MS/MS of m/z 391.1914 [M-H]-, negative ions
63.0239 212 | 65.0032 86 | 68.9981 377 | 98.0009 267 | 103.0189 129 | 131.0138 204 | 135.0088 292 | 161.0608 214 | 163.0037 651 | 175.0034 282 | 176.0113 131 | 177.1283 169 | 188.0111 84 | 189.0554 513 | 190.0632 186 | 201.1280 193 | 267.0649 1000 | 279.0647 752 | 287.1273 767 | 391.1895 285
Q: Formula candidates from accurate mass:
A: C25H28O4 (-0.2 ppm), C11H31ClFN8O2P (+1.7 ppm), C20H37ClOS2 (+3.2 ppm), C18H33FN2O2S2 (+4.9 ppm); 40 CHNOPSFCl formulas within 5 ppm
Q: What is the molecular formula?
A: C25H28O4
Q: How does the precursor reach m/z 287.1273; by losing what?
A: C8H8
Q: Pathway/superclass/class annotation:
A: Shikimates and Phenylpropanoids > Flavonoids > Flavanones
Q: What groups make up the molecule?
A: ketone, phenol, benzene ring, prenyl
Q: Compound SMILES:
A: CC(C)=CCCC(C)=CCc1c(O)cc(O)c2c1OC(c1ccccc1)CC2=O
Q: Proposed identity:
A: 8-[(2E)-3,7-dimethylocta-2,6-dienyl]-5,7-dihydroxy-2-phenyl-2,3-dihydrochromen-4-one
Q: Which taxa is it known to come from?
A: Helichrysum hyphocephalum, Boesenbergia rotunda
Q: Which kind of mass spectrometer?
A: Orbitrap ID-X, MSn scans merged into one pseudo-MS2
Q: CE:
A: NCE 20/40/45/60 merged
